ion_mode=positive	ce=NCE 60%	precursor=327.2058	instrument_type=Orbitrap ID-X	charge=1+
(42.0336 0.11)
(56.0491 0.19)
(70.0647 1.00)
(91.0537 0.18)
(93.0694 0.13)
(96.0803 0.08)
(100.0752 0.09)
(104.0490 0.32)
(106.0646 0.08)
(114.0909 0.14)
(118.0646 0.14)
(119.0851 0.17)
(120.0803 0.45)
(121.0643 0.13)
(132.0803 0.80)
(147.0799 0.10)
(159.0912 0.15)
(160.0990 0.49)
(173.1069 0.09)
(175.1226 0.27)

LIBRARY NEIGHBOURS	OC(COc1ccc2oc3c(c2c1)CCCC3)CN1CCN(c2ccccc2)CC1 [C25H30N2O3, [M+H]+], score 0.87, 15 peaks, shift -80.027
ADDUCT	[M+H]+
FORMULA	C20H26N2O2
SMILES	C1CN(c2ccccc2)CCN1CC(O)COc1ccc(C)cc1
NAME	1-(4-methylphenoxy)-3-(4-phenylpiperazin-1-yl)propan-2-ol
